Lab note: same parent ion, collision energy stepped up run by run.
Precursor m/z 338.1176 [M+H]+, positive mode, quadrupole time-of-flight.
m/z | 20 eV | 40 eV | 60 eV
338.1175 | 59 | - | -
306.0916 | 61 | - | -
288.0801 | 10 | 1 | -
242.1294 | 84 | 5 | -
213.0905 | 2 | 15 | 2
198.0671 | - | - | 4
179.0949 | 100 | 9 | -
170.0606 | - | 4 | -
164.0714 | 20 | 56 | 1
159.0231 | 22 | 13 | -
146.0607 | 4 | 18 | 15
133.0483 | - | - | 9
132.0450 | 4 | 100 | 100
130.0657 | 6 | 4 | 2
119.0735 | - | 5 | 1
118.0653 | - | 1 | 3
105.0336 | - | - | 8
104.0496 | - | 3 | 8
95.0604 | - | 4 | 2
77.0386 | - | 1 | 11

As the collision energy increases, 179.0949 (C10H13NO2+) gives way to 132.0450 (C8H6NO+) as the dominant ion.
Question: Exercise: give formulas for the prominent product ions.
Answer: 306.0916 C14H16N3O3S+, 288.0801 C14H14N3O2S+, 179.0949 C10H13NO2+, 164.0714 C9H10NO2+, 146.0607 C9H8NO+, 132.0450 C8H6NO+, 77.0386 C6H5+
Question: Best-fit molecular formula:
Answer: C15H19N3O4S
Question: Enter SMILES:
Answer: CCN(c1ccccc1C(=O)OC)S(=O)(=O)c1cn(C)c(C)n1
